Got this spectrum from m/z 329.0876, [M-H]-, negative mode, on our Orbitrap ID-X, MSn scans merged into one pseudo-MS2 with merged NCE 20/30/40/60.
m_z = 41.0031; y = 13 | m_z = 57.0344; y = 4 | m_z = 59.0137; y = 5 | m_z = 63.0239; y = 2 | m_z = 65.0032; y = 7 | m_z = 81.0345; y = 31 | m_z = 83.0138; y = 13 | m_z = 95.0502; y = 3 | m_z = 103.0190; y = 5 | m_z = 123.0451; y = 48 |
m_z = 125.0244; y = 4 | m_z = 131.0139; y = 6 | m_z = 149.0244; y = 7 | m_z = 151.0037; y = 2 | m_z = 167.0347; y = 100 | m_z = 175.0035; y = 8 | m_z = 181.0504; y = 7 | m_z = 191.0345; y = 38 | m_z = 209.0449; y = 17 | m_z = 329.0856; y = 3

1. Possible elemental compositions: C14H18O9 (-0.6 ppm), C11H18F3N2O4P (-2.3 ppm), C18H19ClN2S (-2.6 ppm); 40 CHNOPSFCl formulas within 5 ppm
2. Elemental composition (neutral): C14H18O9
3. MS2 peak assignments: 209.0449 C10H9O5-; 191.0345 C10H7O4-; 167.0347 C8H7O4-; 123.0451 C7H7O2-; 81.0345 C5H5O-
4. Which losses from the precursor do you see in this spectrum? C6H10O5 (an anhydrohexose) to 167.0347
5. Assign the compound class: Organooxygen compounds / Carbohydrates and carbohydrate conjugates
6. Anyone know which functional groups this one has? ketone; phenol; alcohol; glycoside; benzene ring
7. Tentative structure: CC(=O)c1c(O)cc(OC2OC(CO)C(O)C(O)C2O)cc1O
8. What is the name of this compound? Phloracetophenone 4'-O-glucoside
